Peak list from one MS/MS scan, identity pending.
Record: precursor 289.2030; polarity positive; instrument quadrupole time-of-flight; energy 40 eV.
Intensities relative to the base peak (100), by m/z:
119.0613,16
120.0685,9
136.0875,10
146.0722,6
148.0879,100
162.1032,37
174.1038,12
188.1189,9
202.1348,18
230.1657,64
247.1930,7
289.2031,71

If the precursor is [M+H]+, then M = 289.2030 - 1.0073 = 288.1957 Da.
We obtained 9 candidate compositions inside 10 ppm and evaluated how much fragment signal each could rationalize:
C13H25FN4O2 -1.5 ppm, 29%
C16H24N4O +2.5 ppm, 100%
C14H29N2O2P -3.3 ppm, 91%
C15H29ClN2O -3.9 ppm, 91%
C9H21FN10 +7.8 ppm, 45%
Best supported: C16H24N4O, mass error +2.5 ppm, RDBE 7.
Product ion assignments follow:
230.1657 C14H20N3+, loss of C2H5NO
202.1348 C12H16N3+, loss of C4H9NO
174.1038 C10H12N3+, loss of C6H13NO
162.1032 C9H12N3+, loss of C7H13NO
148.0879 C8H10N3+, loss of C8H15NO
136.0875 C7H10N3+, loss of C9H15NO
119.0613 C7H7N2+, loss of C9H18N2O
Substructures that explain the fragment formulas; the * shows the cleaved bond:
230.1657 *C(C)C1CCN(c2ccnc(C3CC3)n2)CC1
202.1348 *C1CCN(c2ccnc(C3CC3)n2)CC1
136.0875 *N(*)c1ccnc(C2CC2)n1
119.0613 *c1ccnc(C2CC2)n1
Structure: N(C(C)=O)C(C)C1CCN(c2ccnc(C3CC3)n2)CC1 (C16H24N4O).
